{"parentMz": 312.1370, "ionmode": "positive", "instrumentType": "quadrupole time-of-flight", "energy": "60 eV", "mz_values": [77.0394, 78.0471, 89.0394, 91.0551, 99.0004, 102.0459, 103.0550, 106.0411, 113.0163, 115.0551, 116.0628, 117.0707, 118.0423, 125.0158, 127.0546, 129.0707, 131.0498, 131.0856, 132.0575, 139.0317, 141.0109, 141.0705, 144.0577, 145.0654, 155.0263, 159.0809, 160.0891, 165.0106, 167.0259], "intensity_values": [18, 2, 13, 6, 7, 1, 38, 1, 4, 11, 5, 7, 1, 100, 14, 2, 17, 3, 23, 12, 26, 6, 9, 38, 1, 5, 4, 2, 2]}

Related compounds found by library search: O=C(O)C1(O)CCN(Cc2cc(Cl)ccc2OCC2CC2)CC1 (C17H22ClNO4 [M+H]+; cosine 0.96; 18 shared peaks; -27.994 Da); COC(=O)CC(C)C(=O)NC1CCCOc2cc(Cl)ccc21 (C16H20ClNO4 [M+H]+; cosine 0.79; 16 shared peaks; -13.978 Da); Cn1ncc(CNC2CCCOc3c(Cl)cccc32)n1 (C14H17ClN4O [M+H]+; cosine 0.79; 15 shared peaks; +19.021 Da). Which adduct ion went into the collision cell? [M+H]+. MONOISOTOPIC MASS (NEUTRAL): 311.1288. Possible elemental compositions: C17H17F4N (0.0 ppm), C11H19F2N3O5 (+1.4 ppm), C16H22ClNO3 (+2.9 ppm); 34 CHNOPSFCl formulas within 10 ppm. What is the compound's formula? C16H22ClNO3. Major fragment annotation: 145.0654 C10H9O+; 141.0109 C7H6ClO+; 139.0317 C8H8Cl+; 131.0498 C9H7O+; 127.0546 C10H7+; 125.0158 C7H6Cl+; 89.0394 C7H5+; 77.0394 C6H5+. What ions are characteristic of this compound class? 125.0158 = chlorobenzyl, 91.0551 = benzyl/tropylium, 77.0394 = phenyl. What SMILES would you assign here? C1C(O)CN(Cc2cc(Cl)ccc2OCC2CC2)C1CO.
